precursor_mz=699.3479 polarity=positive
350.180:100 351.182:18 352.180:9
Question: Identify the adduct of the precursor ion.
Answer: [2M+H]+
Question: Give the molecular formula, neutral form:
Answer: C19H27NO3S
Question: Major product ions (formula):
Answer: 350.180 C19H28NO3S+
Question: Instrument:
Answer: Bruker timsTOF Pro 2
Question: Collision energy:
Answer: 20 eV
Question: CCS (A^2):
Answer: 254.7
